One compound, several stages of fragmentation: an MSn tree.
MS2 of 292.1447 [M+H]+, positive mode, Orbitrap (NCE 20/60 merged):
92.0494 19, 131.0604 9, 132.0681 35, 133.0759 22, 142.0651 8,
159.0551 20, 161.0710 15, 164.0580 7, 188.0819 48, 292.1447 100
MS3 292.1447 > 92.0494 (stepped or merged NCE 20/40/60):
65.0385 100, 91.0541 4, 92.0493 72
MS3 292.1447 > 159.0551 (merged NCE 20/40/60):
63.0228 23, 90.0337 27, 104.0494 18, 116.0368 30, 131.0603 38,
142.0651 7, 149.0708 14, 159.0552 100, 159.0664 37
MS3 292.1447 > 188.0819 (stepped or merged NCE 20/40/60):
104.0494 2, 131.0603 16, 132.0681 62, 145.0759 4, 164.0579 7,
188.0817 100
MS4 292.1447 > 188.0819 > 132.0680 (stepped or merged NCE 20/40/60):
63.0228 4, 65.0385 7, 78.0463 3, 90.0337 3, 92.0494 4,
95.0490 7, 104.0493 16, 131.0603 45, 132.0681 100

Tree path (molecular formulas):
C18H18N3O+ -(C9H11N)-> C9H7N2O+
C18H18N3O+ -(C8H8)-> C10H10N3O+ -(C2H2NO)-> C8H8N2+
{"formula": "C18H17N3O", "smiles": "Cn1cnc2cc(C(=O)N3CCc4ccccc4C3)ccc21"}
